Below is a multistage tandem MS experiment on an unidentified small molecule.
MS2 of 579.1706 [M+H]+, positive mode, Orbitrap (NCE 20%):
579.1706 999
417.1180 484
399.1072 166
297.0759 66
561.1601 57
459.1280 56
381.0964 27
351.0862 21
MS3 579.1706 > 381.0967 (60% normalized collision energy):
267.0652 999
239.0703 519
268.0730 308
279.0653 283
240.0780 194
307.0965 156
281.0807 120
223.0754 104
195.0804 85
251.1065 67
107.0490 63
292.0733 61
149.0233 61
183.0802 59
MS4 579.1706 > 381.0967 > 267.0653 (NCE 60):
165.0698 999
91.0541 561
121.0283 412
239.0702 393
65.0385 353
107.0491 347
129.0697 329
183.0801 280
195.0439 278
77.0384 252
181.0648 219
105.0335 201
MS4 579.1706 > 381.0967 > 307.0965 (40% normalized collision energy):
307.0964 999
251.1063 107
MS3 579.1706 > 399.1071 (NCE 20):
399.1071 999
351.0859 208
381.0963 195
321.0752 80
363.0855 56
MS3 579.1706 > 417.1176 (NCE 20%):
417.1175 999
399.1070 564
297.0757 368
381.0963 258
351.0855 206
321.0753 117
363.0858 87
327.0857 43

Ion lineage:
C27H31O14+ -(C6H14O7)-> C21H17O7+ -(C5H6O3)-> C16H11O4+
C27H31O14+ -(C6H12O6)-> C21H19O8+
C27H31O14+ -(C6H10O5)-> C21H21O9+
formula	C27H30O14
smiles	O=c1c(-c2ccc(OC3OC(CO)C(O)C(O)C3O)cc2)coc2c(C3OC(CO)C(O)C(O)C3O)c(O)ccc12
